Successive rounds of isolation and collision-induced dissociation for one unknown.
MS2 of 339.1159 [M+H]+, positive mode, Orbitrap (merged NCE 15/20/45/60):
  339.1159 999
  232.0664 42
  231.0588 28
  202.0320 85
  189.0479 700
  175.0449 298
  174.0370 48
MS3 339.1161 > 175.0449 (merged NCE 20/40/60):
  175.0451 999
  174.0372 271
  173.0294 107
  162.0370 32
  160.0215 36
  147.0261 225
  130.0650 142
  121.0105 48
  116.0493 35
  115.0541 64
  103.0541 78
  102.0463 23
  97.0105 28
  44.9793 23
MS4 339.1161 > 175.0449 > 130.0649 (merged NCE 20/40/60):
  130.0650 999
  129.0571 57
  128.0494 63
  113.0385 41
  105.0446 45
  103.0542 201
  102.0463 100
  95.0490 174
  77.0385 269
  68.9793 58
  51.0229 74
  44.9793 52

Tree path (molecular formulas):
C19H19N2O2S+ -(C9H10NO2)-> C10H9NS+ -(CHS)-> C9H8N+
1. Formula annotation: C19H18N2O2S
2. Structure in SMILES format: Cc1ccccc1OCC(=O)NCc1cncc(-c2ccsc2)c1
